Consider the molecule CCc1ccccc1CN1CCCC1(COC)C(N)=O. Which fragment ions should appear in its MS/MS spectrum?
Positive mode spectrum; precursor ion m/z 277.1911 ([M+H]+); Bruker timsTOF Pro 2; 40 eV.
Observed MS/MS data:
Ion m/z;I(rel)
119.0860;100
91.0547;31
117.0705;24
103.0548;7
104.0626;5
115.0549;4
77.0392;3
93.0705;3
114.0916;3
Collision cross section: 163.4
